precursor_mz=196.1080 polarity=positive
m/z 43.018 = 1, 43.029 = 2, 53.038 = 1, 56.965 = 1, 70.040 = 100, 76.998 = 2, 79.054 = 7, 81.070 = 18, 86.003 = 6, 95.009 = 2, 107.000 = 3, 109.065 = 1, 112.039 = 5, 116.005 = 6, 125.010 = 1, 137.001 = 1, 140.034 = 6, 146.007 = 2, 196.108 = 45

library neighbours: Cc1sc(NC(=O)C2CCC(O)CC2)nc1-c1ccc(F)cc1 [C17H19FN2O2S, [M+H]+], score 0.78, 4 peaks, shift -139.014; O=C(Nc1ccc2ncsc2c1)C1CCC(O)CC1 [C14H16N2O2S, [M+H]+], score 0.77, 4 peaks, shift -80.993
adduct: [M+H]+
candidate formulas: C9H13N3O2 (-0.3 ppm)
formula: C9H13N3O2
precursor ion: C9H14N3O2+
smiles: O=C(O)C1CCCCC1n1cncn1
instrument: Orbitrap ID-X
collision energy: merged NCE 20/30/60
